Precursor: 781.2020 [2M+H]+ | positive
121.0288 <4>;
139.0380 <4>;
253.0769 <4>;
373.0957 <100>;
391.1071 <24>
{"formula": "C19H19ClN2O5", "precursor_ion": "C38H39Cl2N4O10+", "fragments": "373.0957 C19H18ClN2O4+; 121.0288 C7H5O2+", "rdbe": "11", "smiles": "Cc1oc(CNC(=O)C2CC(=O)N(C)C2c2cccc(Cl)c2)cc1C(=O)O", "name": "5-({[2-(3-chlorophenyl)-1-methyl-5-oxopyrrolidin-3-yl]formamido}methyl)-2-methylfuran-3-carboxylic acid", "instrument": "Bruker timsTOF Pro 2", "collision_energy": "40 eV", "ccs": "272.0"}
